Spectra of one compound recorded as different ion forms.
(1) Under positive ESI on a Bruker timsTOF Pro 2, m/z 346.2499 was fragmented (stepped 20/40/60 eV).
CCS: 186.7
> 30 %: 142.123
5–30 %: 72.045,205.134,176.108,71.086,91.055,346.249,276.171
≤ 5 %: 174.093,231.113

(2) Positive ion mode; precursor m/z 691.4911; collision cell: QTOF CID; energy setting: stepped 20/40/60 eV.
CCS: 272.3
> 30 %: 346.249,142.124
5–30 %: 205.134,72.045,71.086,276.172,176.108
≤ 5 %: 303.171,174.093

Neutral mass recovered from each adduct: 345.2426 from 346.2499 as [M+H]+, 345.2419 from 691.4911 as [2M+H]+.
Question: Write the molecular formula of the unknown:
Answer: C20H31N3O2
Question: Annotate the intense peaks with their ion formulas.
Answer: from the [M+H]+ precursor, 205.134 C12H17N2O+; 176.108 C11H14NO+; 142.123 C8H16NO+; 72.045 C3H6NO+; 71.086 C5H11+
Question: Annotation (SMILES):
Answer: CCC(CC)N(CC)C(=O)NCC1CC(=O)N(C)C1c1ccccc1
